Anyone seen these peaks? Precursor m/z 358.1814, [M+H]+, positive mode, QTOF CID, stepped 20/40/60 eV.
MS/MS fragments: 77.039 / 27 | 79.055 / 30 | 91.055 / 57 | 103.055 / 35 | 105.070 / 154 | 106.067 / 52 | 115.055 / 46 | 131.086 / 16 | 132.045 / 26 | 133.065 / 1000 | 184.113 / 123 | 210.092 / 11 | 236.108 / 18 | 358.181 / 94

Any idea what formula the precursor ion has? C24H24NO2+. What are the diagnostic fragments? 91.055 = benzyl/tropylium; 77.039 = phenyl. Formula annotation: C24H23NO2. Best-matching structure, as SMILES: O=C(CC1OCCc2ccccc21)Nc1ccccc1Cc1ccccc1.
